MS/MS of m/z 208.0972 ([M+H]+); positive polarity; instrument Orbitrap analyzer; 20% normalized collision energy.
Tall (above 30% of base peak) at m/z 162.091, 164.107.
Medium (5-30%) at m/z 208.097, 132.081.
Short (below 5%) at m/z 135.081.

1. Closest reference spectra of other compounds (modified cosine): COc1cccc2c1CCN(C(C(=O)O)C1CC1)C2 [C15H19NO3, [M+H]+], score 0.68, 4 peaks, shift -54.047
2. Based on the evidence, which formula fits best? C11H13NO3
3. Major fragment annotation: 164.107 C10H14NO+, 162.091 C10H12NO+, 135.081 C9H11O+, 132.081 C9H10N+
4. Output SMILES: O(C)c1cccc2c1CCNC2C(=O)O
